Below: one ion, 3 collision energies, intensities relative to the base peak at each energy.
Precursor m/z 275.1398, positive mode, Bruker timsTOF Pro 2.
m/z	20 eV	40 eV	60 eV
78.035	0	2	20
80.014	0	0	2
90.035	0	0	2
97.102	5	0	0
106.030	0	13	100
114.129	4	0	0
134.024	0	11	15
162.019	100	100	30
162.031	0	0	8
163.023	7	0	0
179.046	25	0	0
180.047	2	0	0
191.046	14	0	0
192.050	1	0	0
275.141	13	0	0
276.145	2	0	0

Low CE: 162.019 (C8H4NO3+) most intense. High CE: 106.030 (C6H4NO+) most intense.
PRECURSOR_TYPE:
[M+H]+
Major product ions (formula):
191.046 C9H7N2O3+; 179.046 C8H7N2O3+; 162.019 C8H4NO3+; 134.024 C7H4NO2+; 106.030 C6H4NO+; 78.035 C5H4N+
Elemental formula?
C15H18N2O3
Compound:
2-oxo-N-{[1-(propan-2-yl)cyclopropyl]methyl}-2,3-dihydro-1,3-benzoxazole-4-carboxamide
SMILES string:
CC(C)C1(CNC(=O)c2cccc3oc(=O)[nH]c23)CC1
